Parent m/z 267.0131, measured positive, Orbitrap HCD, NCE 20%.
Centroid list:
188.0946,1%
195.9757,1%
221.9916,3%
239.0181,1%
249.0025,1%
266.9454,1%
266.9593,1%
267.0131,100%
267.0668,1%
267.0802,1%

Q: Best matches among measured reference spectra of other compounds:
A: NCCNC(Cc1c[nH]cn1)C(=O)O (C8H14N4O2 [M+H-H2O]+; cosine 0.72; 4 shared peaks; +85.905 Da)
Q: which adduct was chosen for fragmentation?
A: [M+H]+
Q: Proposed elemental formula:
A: C11H11BrN2O
Q: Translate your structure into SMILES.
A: CC1=NC(C)C(=O)Nc2cc(Br)ccc21
